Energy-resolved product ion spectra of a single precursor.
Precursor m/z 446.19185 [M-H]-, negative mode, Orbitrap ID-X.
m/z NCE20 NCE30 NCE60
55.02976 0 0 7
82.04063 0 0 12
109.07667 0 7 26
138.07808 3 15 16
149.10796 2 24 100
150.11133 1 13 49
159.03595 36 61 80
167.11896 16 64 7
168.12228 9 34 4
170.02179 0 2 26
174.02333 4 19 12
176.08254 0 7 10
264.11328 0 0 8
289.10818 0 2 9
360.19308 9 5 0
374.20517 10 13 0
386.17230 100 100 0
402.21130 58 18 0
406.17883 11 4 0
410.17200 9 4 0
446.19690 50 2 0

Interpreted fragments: 406.17883 C21H21FN7O-, 386.17230 C21H20N7O-
Determine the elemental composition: C21H24F3N7O
Output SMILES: CNc1nc(C)nc(NC2CCCC(C(=O)NCc3ccc(C#N)cc3C(F)(F)F)C2)n1
